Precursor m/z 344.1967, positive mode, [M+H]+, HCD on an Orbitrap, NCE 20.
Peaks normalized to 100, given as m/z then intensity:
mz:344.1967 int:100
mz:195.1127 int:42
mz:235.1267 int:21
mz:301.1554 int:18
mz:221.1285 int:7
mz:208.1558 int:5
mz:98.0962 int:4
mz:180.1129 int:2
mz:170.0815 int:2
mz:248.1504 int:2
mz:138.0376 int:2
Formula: C19H25N3O3. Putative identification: 1-(2-METHOXYPHENYL)-4-[5-METHYL-2-(PROPAN-2-YL)-1,3-OXAZOLE-4-CARBONYL]PIPERAZINE. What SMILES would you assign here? c1(C(=O)N2CCN(c3ccccc3OC)CC2)nc(C(C)C)oc1C.
